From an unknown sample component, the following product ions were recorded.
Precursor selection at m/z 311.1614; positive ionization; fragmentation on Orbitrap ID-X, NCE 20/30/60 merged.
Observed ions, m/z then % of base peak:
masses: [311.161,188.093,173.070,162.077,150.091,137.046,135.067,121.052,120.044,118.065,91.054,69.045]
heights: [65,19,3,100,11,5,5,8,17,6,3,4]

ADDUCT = [M+H]+
FORMULA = C16H18N6O
SMILES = COc1ccccc1N1CCN(c2ncc(C#N)c(N)n2)CC1
